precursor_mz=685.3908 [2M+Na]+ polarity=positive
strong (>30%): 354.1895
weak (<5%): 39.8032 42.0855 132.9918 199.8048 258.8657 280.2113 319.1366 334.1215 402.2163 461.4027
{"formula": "C17H25N5O2", "precursor_ion": "C34H50N10NaO4+", "fragments": "354.1895 C17H25N5NaO2+", "instrument": "Bruker timsTOF Pro 2", "collision_energy": "20 eV", "ccs": "249.7"}
